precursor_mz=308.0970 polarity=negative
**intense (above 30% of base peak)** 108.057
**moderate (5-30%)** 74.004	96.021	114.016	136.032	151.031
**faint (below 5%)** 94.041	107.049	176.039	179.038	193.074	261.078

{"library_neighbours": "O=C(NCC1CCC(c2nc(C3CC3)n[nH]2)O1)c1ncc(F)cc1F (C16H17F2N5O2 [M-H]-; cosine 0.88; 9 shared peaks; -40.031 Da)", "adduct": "[M-H]-", "formula": "C13H13F2N5O2", "fragments": "261.078 C12H10FN4O2-, 193.074 C8H9N4O2-, 151.031 C7H4FN2O-, 114.016 C5H2F2N-, 108.057 C5H6N3-, 96.021 C3H2N3O-, 94.041 C4H4N3-, 74.004 C5N-", "rdbe": "9", "smiles": "C1CC(CNC(=O)c2ncc(F)cc2F)OC1c1ncn[nH]1", "instrument": "Bruker timsTOF Pro 2", "collision_energy": "40 eV", "ccs": "163.2"}
